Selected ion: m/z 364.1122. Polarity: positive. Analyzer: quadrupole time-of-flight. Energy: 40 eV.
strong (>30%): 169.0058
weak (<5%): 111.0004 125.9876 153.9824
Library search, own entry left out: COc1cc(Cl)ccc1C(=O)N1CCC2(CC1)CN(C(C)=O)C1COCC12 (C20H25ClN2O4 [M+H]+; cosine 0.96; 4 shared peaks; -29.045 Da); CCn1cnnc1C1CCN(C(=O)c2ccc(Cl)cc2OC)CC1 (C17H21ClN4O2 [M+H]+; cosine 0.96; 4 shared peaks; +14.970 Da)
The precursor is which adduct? [M+H]+
Monoisotopic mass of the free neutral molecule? 363.1037
Possible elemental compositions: C12H18F5N3O2S (+2.6 ppm), C19H19ClFNO3 (+3.2 ppm), C13H22N3O5PS (+8.7 ppm), C12H24F2NO5PS (-8.7 ppm); 110 CHNOPSFCl formulas within 10 ppm
Suggest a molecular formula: C19H19ClFNO3
Molecule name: 1-(5-chloro-2-methoxybenzoyl)-4-(3-fluorophenoxy)piperidine
What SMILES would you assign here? COc1ccc(Cl)cc1C(=O)N1CCC(Oc2cccc(F)c2)CC1
